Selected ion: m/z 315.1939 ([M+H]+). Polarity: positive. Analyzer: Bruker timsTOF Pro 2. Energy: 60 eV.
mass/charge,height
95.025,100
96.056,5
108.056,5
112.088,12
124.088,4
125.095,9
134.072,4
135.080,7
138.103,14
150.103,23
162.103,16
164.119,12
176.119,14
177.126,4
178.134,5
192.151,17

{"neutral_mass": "314.1855", "formula": "C16H22N6O", "groups": "amide; pyrrolidine; imidazole", "smiles": "CC(C)c1n[nH]c(C2CN(C(=O)c3cnc[nH]3)CC2C2CC2)n1"}
